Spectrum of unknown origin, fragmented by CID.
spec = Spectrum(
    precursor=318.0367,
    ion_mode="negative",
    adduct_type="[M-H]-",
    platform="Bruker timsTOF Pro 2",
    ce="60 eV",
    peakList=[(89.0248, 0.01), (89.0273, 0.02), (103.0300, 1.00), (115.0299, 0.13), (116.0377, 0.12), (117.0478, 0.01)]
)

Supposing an [M-H]- ion, M works out to 318.0367 + 1.0073 = 319.0440 Da.
Formula: C11H11F2N3O4S, +0.4 ppm, RDBE 7 (one of 79 candidates at 10 ppm).
Candidate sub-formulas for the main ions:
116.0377 C7H4N2-, loss of C4H6F2NO4S
115.0299 C7H3N2-, loss of C4H7F2NO4S
Bond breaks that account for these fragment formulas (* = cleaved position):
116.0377 *c1ccc2c(*)ncn2c1
115.0299 *c1ccc2c(*)ncn2c1
Correct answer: COC(=O)c1ccc2c(S(=O)(=O)NCC(F)F)ncn2c1 with formula C11H11F2N3O4S
